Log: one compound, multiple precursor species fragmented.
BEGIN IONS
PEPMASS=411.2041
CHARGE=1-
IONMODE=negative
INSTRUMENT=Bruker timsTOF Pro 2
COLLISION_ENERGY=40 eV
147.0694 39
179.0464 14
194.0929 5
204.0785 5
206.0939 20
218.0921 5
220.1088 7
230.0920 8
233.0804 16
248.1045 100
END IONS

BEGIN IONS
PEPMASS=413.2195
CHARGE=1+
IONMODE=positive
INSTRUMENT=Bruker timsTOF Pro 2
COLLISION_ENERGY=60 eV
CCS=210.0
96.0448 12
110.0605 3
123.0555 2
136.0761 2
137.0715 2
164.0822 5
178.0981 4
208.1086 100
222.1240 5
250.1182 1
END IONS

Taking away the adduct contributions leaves 412.2114 from 411.2041 as [M-H]-; 412.2122 from 413.2195 as [M+H]+.
Q: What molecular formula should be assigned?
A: C22H28N4O4
Q: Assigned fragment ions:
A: from the [M-H]- precursor, 248.1045 C12H14N3O3-, 230.0920 C12H12N3O2-, 220.1088 C11H14N3O2-, 206.0939 C10H12N3O2-, 147.0694 C7H7N4-
Q: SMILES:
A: c1(N2CCOCC2)nc(C)c(CCC(=O)N2CCCc3cc(OC)ccc32)c(=O)[nH]1
